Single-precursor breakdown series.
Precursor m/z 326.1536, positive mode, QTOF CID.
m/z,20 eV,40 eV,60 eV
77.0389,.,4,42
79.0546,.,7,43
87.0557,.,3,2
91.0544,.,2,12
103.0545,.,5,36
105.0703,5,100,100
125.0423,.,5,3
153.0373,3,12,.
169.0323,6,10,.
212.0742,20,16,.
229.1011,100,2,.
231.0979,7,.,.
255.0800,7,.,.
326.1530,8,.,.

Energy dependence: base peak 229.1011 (C10H17N2O2S+) at low CE -> 105.0703 (C8H9+) at high CE.
Adduct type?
[M+H]+
Top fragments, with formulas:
229.1011 C10H17N2O2S+, 212.0742 C10H14NO2S+, 153.0373 C8H9OS+, 105.0703 C8H9+, 103.0545 C8H7+, 91.0544 C7H7+, 77.0389 C6H5+
Neutral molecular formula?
C15H23N3O3S
What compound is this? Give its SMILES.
Cc1ccc(C)c(S(=O)(=O)NCCNC(=O)NCC2CC2)c1
